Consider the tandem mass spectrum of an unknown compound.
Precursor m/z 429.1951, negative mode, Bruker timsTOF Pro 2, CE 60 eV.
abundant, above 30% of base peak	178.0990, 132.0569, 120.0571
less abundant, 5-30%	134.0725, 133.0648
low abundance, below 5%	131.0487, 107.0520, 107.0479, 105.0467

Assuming [M+HCOO]-, subtracting the adduct gives 429.1951 - 44.9982 = 384.1969 Da for the neutral.
Formula: C21H25FN4O2, +1.9 ppm, RDBE 11 (one of 68 candidates at 10 ppm).
Fragment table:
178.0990 C9H12N3O-, loss of C13H14FNO3
134.0725 C7H8N3-, loss of C15H18FNO4
132.0569 C7H6N3-, loss of C15H20FNO4
120.0571 C6H6N3-, loss of C16H20FNO4
Matched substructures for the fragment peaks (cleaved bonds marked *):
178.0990 *Nc1ccc(N2CCOCC2)nc1
The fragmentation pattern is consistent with N1(c2ccc(NC(=O)NC3(c4ccc(F)cc4)CCCC3)cn2)CCOCC1, formula C21H25FN4O2.
